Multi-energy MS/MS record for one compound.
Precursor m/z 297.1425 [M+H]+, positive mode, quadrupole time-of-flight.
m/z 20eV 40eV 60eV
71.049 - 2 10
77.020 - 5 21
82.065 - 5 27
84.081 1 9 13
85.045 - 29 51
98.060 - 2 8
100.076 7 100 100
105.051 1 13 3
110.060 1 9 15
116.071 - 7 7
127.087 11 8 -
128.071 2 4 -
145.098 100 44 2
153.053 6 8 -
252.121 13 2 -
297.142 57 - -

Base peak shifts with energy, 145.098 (C6H13N2O2+) first, then 100.076 (C5H10NO+) at the top of the ramp.
Which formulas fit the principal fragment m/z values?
252.121 C11H17F3NO2+; 145.098 C6H13N2O2+; 127.087 C6H11N2O+; 110.060 C6H8NO+; 105.051 C5H7F2+; 100.076 C5H10NO+; 85.045 C5H6F+; 84.081 C5H10N+
What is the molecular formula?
C12H19F3N2O3
Proposed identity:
3-hydroxy-1-(4,4,4-trifluoro-3,3-dimethylbutanoyl)piperidine-3-carboxamide
Tentative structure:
C(C(=O)N1CCCC(O)(C(N)=O)C1)C(C)(C)C(F)(F)F
